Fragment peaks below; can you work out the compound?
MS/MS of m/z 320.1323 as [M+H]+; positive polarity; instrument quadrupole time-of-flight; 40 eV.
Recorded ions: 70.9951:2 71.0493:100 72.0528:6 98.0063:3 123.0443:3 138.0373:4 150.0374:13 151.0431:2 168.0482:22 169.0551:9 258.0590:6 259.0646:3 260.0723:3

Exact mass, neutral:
319.1242
Molecular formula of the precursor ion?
C17H22NO3S+
Major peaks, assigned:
258.0590 C14H12NO2S+; 168.0482 C8H10NOS+; 150.0374 C8H8NS+; 138.0373 C7H8NS+; 71.0493 C4H7O+
Deduce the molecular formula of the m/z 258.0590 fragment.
C14H12NO2S+
The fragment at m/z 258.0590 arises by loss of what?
C3H10O
Determine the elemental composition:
C17H21NO3S
double_bond_equivalents:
8
Can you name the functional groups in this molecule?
benzene ring; thiazole
Q: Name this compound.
2-(oxolan-2-yl)-4-[(4-propoxyphenoxy)methyl]-1,3-thiazole
Assigned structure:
c1cc(OCc2csc(C3CCCO3)n2)ccc1OCCC
